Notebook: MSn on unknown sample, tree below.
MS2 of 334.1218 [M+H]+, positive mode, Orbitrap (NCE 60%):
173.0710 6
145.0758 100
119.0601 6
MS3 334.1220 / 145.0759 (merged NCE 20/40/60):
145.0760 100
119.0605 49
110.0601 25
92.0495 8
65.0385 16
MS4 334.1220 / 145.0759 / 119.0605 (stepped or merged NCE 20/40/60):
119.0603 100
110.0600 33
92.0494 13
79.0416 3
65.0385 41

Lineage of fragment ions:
C16H20N3O3S+, minus C7H11NO3S gives C9H9N2+, minus C2H2 gives C7H7N2+
{"formula": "C16H19N3O3S", "smiles": "C1C2CN(C(=O)Cc3cn4cccc(C)c4n3)CC2CS1(=O)=O"}
